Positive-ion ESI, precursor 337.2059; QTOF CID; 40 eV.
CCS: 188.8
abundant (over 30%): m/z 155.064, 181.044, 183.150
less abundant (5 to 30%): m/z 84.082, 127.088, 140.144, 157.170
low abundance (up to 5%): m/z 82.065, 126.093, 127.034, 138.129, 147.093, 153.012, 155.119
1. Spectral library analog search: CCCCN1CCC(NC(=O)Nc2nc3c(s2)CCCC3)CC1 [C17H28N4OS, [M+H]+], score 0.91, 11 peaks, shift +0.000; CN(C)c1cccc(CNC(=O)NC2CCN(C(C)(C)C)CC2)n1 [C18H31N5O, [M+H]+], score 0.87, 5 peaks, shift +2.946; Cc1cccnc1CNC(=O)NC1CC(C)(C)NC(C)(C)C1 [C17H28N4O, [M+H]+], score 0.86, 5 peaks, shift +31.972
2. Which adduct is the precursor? [M+H]+
3. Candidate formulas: C17H28N4OS (+0.7 ppm), C19H26F2N2O (-8.0 ppm), C17H33FOS2 (+8.7 ppm); 23 CHNOPSFCl formulas within 10 ppm
4. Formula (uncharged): C17H28N4OS
5. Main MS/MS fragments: 183.150 C10H19N2O+, 181.044 C8H9N2OS+, 155.064 C7H11N2S+
6. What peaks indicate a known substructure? 84.082 = tetrahydropyridinium (piperidine type)
7. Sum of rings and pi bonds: 6
8. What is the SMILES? CC(C)CN1CCC(NC(=O)Nc2nc3c(s2)CCCC3)CC1
9. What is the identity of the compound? 1-[1-(2-methylpropyl)piperidin-4-yl]-3-(4,5,6,7-tetrahydro-1,3-benzothiazol-2-yl)urea
